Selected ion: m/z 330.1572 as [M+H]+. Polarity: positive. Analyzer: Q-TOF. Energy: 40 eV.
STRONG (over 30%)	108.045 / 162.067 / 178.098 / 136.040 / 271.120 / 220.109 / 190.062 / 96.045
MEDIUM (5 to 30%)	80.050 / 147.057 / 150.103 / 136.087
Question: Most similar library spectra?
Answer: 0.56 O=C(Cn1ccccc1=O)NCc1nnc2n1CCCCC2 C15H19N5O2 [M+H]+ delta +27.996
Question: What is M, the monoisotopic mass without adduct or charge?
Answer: 329.1488
Question: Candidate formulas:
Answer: C16H19N5O3 (+3.4 ppm), C11H25F2N5S2 (-6.1 ppm), C13H21ClFN7 (-9.6 ppm); 39 CHNOPSFCl formulas within 10 ppm
Question: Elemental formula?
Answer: C16H19N5O3
Question: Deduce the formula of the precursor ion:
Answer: C16H20N5O3+
Question: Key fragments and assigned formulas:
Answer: 271.120 C14H15N4O2+, 220.109 C11H14N3O2+, 190.062 C9H8N3O2+, 178.098 C9H12N3O+, 162.067 C8H8N3O+, 136.040 C7H6NO2+, 108.045 C6H6NO+, 96.045 C5H6NO+
Question: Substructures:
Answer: amide, lactam, pyrazole
Question: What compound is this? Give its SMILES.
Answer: CN1C(=O)CC(NC(=O)c2cc(C3CC3)no2)C1c1ccnn1C
